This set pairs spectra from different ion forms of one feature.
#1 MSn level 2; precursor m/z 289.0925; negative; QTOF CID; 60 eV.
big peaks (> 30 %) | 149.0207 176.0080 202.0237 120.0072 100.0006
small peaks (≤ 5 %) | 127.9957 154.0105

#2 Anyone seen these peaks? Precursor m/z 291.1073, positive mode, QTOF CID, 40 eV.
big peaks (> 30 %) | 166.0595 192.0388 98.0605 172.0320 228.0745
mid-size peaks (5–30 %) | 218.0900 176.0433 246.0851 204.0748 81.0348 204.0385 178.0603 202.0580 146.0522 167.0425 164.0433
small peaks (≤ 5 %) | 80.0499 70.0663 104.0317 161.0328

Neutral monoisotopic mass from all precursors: 290.0998 from 289.0925 as [M-H]-; 290.1000 from 291.1073 as [M+H]+.
So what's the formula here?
C11H13F3N4O2
Can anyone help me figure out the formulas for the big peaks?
from the [M-H]- precursor, 202.0237 C7H3F3N3O-; 176.0080 C5HF3N3O-; 120.0072 C4HF3N-
Elucidated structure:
Cn1nc(NC(=O)C2CCC2C(N)=O)cc1C(F)(F)F
